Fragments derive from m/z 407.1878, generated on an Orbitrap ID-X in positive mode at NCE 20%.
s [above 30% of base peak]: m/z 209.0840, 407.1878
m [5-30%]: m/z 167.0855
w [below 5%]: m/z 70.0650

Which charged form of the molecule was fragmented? [M+H]+. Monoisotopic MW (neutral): 406.1812. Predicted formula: C25H27ClN2O. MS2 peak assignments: 209.0840 C11H14ClN2+, 167.0855 C13H11+. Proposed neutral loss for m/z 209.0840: C14H14O. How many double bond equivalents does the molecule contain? 13. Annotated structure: OC(CN1CCN(c2cccc(Cl)c2)CC1)C(c1ccccc1)c1ccccc1.
